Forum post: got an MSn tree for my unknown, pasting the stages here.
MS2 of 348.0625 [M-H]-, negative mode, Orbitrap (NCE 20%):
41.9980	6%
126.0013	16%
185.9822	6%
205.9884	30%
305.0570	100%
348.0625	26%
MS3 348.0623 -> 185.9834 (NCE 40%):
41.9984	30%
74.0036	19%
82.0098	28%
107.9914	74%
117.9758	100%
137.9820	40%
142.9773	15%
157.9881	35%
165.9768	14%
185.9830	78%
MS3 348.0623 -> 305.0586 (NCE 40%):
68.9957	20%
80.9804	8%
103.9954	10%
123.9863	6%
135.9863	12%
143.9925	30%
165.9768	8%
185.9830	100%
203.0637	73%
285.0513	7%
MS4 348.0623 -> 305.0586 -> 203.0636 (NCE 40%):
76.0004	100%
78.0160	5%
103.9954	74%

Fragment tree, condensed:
C13H13F3N3O3S- -(C6H11FN2O2)-> C7H2F2NOS-
C13H13F3N3O3S- -(CHNO)-> C12H12F3N2O2S- -(C4H3FS)-> C8H9F2N2O2-
Question: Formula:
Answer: C13H14F3N3O3S
Question: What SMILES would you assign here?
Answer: CC(C)CN1C(=O)NC(NC(=O)c2cccs2)(C(F)(F)F)C1=O
Question: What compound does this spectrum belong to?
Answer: N-[1-(2-methylpropyl)-2,5-dioxo-4-(trifluoromethyl)imidazolidin-4-yl]thiophene-2-carboxamide
